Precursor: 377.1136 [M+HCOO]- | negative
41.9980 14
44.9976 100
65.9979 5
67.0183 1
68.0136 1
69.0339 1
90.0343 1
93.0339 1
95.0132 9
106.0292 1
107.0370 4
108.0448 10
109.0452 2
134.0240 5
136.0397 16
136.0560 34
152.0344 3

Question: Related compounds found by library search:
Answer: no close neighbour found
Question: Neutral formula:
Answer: C17H17FN2O4
Question: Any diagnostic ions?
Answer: 41.9980 = cyanate
Question: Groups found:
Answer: methoxy, urea, benzene ring, aryl fluoride
Question: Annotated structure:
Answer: COC(CNC(=O)Nc1ccc2c(c1)OCO2)c1cccc(F)c1
Question: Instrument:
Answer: Orbitrap ID-X
Question: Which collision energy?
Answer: NCE 60%
